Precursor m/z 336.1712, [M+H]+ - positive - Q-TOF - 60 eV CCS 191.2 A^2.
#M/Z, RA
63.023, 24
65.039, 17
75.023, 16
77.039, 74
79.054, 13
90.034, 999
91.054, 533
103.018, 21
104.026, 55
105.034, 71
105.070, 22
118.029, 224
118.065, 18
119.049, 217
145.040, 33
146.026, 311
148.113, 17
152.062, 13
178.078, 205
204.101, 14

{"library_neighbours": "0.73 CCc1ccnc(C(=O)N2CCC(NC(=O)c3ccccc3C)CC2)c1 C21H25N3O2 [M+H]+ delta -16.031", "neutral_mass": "335.1634", "formula": "C20H21N3O2", "rdbe": "12", "smiles": "CCN(CC)C(=O)c1ccc(-c2nnc(-c3ccccc3C)o2)cc1"}
